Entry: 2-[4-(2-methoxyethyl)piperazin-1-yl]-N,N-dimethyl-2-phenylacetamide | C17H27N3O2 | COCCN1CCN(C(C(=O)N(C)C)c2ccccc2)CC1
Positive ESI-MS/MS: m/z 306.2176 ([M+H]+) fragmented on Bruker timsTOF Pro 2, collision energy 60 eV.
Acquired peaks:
strong (>30%): 134.098 [C9H12N+] 91.055 [C7H7+]
medium (5-30%): 97.077 [C5H9N2+] 118.066 [C8H8N+] 99.092 [C5H11N2+] 105.071
weak (<5%): 132.082 [C9H10N+] 83.061 [C4H7N2+]
